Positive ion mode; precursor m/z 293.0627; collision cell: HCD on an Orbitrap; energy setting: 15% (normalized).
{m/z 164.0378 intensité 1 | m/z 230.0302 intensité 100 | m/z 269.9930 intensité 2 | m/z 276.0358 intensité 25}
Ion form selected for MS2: [M+NH4]+
Molecule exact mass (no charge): 275.0286
Which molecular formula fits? C10H13NO4S2
Structural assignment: S(=O)(=O)(c1cccs1)N1CCCCC1C(=O)O
